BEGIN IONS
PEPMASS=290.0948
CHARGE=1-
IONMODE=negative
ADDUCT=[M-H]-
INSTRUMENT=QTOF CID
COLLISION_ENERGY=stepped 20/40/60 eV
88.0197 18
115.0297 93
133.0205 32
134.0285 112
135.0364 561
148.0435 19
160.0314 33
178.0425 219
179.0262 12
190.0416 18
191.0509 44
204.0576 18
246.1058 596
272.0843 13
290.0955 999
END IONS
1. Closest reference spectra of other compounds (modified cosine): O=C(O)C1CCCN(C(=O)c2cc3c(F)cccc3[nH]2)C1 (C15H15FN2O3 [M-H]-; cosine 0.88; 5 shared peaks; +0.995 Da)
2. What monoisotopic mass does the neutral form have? 291.1019
3. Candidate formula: C14H14FN3O3
4. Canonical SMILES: O=C(O)C1CCCN(C(=O)c2cc(F)cc3[nH]cnc23)C1
